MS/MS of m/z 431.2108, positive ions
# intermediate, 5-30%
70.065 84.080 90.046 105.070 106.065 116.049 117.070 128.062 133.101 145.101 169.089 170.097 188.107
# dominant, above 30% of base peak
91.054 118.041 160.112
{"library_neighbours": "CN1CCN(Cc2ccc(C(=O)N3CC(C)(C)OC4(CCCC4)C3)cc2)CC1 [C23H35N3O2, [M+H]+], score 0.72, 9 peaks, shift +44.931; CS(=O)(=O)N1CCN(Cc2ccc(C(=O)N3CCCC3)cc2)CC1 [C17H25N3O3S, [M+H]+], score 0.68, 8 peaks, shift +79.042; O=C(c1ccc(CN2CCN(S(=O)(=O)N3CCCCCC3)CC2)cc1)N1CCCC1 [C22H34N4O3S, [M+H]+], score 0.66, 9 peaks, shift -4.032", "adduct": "[M+H]+", "candidate_formulas": "C14H26N10O6 (-0.4 ppm), C22H30N4O3S (-0.8 ppm), C20H24F2N8O (-1.4 ppm); 67 CHNOPSFCl formulas within 5 ppm", "formula": "C22H30N4O3S", "fragments": "170.097 C12H12N+, 160.112 C11H14N+, 116.049 C8H6N+, 106.065 C7H8N+, 91.054 C7H7+, 90.046 C7H6+, 84.080 C5H10N+, 70.065 C4H8N+", "groups": "amide, sulfonamide, benzene ring, piperidine, pyrazole", "smiles": "O=S(=O)(c1c(C)nn(Cc2ccc(C(=O)NCC3CC3)cc2)c1C)N1CCCCC1", "name": "N-(CYCLOPROPYLMETHYL)-4-{[3,5-DIMETHYL-4-(PIPERIDINE-1-SULFONYL)-1H-PYRAZOL-1-YL]METHYL}BENZAMIDE", "instrument": "Orbitrap ID-X", "collision_energy": "NCE 60%"}
